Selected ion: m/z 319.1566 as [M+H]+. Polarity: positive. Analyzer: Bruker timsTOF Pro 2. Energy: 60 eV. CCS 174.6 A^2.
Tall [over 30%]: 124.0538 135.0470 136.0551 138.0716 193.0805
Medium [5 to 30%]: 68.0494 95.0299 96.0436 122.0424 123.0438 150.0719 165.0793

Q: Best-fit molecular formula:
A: C16H19FN4O2
Q: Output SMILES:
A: O=C(NC1C2CNCC21)N1CCN(c2cccc(F)c2)C(=O)C1
